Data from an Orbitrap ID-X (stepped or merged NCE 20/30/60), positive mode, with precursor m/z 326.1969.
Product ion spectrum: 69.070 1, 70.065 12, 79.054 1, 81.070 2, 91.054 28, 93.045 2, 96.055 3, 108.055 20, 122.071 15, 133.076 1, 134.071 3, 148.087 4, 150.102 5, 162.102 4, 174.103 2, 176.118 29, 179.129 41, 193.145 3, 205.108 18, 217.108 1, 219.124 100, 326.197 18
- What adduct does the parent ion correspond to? [M+H]+
- Annotated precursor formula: C18H24N5O+
- Assign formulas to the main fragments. 219.124 C11H15N4O+, 179.129 C9H15N4+, 176.118 C10H14N3+
- Which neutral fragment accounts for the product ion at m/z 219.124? C7H9N
- Diagnostic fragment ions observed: 91.054 = benzyl/tropylium
- Predicted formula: C18H23N5O
- Sum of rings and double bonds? 10
- In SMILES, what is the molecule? O=C(NCc1ccccc1)NCC1CCN(c2ncccn2)CC1
